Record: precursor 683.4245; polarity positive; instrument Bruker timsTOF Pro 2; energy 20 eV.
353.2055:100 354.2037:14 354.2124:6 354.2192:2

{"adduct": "[2M+Na]+", "formula": "C17H26N6O", "fragments": "353.2055 C17H26N6NaO+"}
